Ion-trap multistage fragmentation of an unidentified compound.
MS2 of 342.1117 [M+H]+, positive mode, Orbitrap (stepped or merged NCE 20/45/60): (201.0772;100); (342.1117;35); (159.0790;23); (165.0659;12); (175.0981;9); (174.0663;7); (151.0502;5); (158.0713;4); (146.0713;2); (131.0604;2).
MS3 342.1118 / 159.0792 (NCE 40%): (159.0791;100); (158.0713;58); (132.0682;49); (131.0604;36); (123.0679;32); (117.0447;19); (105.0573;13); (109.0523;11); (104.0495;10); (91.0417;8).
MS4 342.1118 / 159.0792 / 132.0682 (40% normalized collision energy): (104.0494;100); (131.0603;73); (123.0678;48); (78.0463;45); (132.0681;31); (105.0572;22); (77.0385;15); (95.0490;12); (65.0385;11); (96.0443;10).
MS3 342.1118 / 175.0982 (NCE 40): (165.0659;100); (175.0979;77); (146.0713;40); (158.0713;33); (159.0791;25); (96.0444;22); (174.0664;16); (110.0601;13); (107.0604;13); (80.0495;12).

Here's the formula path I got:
C17H17ClN5O+, minus C8H8ClN2O gives C9H9N3+, minus CHN gives C8H8N2+
C17H17ClN5O+, minus C8H6ClNO gives C9H11N4+
Elemental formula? C17H16ClN5O. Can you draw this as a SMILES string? n1ccn(-c2cc(CNC(=O)NCc3cccc(Cl)c3)ccn2)c1.
